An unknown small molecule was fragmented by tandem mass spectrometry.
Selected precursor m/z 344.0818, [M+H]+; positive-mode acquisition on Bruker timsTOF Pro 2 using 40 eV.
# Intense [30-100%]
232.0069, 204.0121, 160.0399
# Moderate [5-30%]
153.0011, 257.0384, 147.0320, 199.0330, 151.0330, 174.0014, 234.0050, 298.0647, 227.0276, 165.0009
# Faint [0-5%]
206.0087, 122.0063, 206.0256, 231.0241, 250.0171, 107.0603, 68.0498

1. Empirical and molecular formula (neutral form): C15H13N5O3S
2. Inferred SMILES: s1cc(C(=O)Nc2nnn(C)c2C)nc1-c1ccc2c(c1)OCO2
